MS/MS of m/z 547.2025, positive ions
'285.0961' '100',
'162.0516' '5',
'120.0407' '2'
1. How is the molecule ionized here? [2M+Na]+
2. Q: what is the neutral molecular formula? C12H14N4O3
3. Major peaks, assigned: 285.0961 C12H14N4NaO3+
4. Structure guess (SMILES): COc1ccccc1OCC(=O)Nc1n[nH]c(C)n1
5. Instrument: Bruker timsTOF Pro 2
6. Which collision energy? stepped 20/40/60 eV
7. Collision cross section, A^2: 239.2
